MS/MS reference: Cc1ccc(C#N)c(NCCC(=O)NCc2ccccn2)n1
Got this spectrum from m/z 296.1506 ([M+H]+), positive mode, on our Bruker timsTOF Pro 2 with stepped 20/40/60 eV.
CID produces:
90.0341 / 11%, 92.0498 / 50%, 109.0763 / 38%, 117.0451 / 18%, 119.0608 / 14%, 121.0765 / 3%, 134.0717 / 22%, 145.0765 / 27%, 146.0719 / 100%, 163.0870 / 79%, 188.0824 / 17%, 278.1406 / 2%, 296.1511 / 31%
Ion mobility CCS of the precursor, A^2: 174.1
